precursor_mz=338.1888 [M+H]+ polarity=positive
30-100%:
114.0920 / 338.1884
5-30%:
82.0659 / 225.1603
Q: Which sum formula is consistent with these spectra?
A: C17H24FN3O3
Q: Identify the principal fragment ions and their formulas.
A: 114.0920 C6H12NO+, 82.0659 C5H8N+
Q: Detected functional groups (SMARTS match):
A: amide, methoxy, tertiary amine, pyridine, piperidine, pyrrolidine, aryl fluoride
Q: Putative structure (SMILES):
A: COC1CC(C(=O)N2CCC(Oc3ncccc3F)CC2)N(C)C1
Q: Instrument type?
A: Bruker timsTOF Pro 2
Q: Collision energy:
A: 20 eV
Q: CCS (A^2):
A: 181.8
